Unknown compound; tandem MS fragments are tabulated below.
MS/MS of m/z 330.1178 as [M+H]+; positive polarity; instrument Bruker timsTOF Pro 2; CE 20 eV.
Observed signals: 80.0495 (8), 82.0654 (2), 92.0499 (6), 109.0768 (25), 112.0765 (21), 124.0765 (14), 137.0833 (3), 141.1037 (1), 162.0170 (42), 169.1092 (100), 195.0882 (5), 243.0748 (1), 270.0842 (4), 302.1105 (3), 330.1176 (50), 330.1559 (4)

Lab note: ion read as [M+H]+, so M = 330.1178 - 1.0073 = 329.1105 Da.
Against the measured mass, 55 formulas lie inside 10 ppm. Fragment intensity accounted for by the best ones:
C13H14F3N5O2 +1.7 ppm, 100%
C11H19F3N3O3P -3.3 ppm, 99%
C13H17F2N5OS -5.1 ppm, 100%
C15H15N5O4 -5.7 ppm, 100%
No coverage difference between C13H14F3N5O2 and C15H15N5O4 was observed; formula = C13H14F3N5O2 (+1.7 ppm, RDBE 8).
Fragment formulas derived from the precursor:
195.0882 C8H11N4O2+, loss of C5H4F3N
162.0170 C6H3F3NO+, loss of C7H12N4O
112.0765 C6H10NO+, loss of C7H5F3N4O
80.0495 C5H6N+, loss of C8H9F3N4O2
Annotation: COC1CN(C(=O)c2c[nH]c(C(F)(F)F)c2)CC1c1c[nH]nn1, C13H14F3N5O2
